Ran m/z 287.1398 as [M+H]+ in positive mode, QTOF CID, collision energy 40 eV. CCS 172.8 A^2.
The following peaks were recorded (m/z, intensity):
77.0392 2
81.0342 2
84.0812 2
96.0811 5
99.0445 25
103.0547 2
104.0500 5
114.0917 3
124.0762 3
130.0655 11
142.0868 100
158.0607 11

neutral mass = 286.1317
fragments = 158.0607 C10H8NO+, 142.0868 C7H12NO2+, 130.0655 C9H8N+, 99.0445 C5H7O2+, 96.0811 C6H10N+
formula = C16H18N2O3
smiles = O=C(O)C1CCCN(Cc2cc(-c3ccccc3)no2)C1
